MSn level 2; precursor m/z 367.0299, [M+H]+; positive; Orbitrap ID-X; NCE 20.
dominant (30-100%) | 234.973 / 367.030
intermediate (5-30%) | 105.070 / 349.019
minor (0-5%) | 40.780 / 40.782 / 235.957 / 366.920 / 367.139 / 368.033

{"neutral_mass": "366.0229", "fragments": "349.019 C15H14IN2+, 234.973 C6H8IN2+, 105.070 C8H9+", "formula": "C15H15IN2O", "smiles": "Cc1ccccc1CC(=O)Nc1ccc(I)c(C)n1"}
